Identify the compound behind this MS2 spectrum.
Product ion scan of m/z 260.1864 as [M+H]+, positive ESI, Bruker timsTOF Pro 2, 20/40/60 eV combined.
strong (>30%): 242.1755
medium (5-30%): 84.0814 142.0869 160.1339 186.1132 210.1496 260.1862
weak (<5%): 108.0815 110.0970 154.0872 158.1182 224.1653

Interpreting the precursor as [M+H]+ gives M = 260.1864 - 1.0073, i.e. 259.1791 Da.
10 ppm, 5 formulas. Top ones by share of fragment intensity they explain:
C14H21N5 -2.2 ppm, 6%
C13H25NO4 +3.0 ppm, 91%
C11H22FN5O -6.6 ppm, 6%
C14H26FNS +8.2 ppm, 6%
C13H26ClN3 -9.3 ppm, 5%
C13H25NO4 accounts for m/z 242.1755 as C13H24NO3+, something the runner-up C14H21N5 cannot do.
Most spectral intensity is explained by C13H25NO4; it sits at +3.0 ppm with RDBE 2.
Consistent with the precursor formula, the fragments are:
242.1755 C13H24NO3+, loss of water (H2O)
224.1653 C13H22NO2+, loss of two waters (H4O2)
210.1496 C12H20NO2+, loss of CH6O2
186.1132 C9H16NO3+, loss of C4H10O
160.1339 C8H18NO2+, loss of C5H8O2
154.0872 C8H12NO2+, loss of C5H14O2
142.0869 C7H12NO2+, loss of C6H14O2
110.0970 C7H12N+, loss of C6H14O4
84.0814 C5H10N+, loss of C8H16O4
Suggested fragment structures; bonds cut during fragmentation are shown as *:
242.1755 *C(C)(C)CC(=O)N1CC(COC)OC(C)(C)C1
210.1496 *CC1CN(C(=O)CC(*)(C)C)CC(C)(C)O1
186.1132 *C(=O)N1CC(COC)OC(C)(C)C1
160.1339 *N1CC(COC)OC(C)(C)C1
Formula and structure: C13H25NO4; OC(C)(C)CC(=O)N1CC(COC)OC(C)(C)C1
